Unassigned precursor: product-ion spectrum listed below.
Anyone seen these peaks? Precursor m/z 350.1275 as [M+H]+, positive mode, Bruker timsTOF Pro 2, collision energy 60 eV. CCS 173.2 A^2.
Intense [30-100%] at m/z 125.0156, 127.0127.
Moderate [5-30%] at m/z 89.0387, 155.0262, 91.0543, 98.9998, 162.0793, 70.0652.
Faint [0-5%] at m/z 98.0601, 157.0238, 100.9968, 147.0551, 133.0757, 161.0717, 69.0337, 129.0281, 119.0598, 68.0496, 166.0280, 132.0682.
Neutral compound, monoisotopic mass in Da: 349.1193. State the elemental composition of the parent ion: C17H21ClN3O3+. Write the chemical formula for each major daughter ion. 155.0262 C8H8ClO+; 125.0156 C7H6Cl+; 98.9998 C5H4Cl+; 91.0543 C7H7+; 89.0387 C7H5+. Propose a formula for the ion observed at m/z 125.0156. C7H6Cl+. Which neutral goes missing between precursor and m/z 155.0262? C9H13N3O2. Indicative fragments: 125.0156 = chlorobenzyl; 91.0543 = benzyl/tropylium; 70.0652 = pyrrolinium (proline/pyrrolidine immonium). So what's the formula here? C17H20ClN3O3. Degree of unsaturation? 9. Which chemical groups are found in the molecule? amide, methoxy, benzene ring, pyrrolidine, aryl chloride. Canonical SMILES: CCC(=O)N1CCC(c2nc(Cc3cc(Cl)ccc3OC)no2)C1.
